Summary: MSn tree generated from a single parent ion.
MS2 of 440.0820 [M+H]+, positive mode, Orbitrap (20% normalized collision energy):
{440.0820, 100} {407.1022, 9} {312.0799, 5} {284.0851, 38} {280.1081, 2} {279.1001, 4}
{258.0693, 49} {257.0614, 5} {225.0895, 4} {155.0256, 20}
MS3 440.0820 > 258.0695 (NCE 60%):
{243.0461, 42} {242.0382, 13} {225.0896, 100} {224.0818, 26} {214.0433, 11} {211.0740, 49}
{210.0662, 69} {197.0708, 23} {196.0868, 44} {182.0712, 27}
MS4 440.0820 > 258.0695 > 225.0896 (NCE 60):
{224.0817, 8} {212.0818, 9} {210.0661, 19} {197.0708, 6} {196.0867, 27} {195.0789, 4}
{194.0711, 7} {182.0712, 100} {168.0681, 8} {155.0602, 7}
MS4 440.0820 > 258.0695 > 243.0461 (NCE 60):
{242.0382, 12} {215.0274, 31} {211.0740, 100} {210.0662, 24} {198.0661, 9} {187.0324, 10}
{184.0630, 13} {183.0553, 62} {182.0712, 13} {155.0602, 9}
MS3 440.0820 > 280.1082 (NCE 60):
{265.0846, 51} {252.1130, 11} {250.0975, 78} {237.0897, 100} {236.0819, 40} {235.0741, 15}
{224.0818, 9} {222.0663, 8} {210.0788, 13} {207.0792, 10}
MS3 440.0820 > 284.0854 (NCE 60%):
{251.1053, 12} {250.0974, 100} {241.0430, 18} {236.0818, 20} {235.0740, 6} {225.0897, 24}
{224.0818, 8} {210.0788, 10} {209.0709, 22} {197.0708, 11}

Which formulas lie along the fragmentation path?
C22H19ClN3O3S+ -(C9H7ClO2)-> C13H12N3OS+ -(HS)-> C13H11N3O+
C22H19ClN3O3S+ -(C9H7ClO2)-> C13H12N3OS+ -(CH3)-> C12H9N3OS+
C22H19ClN3O3S+ -(C6H5ClOS)-> C16H14N3O2+
C22H19ClN3O3S+ -(C7H5ClO2)-> C15H14N3OS+
Formula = C22H18ClN3O3S
Smiles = CC(Oc1cccc(Cl)c1)C(=O)Nc1ccc2c(c1)Sc1ncccc1C(=O)N2C
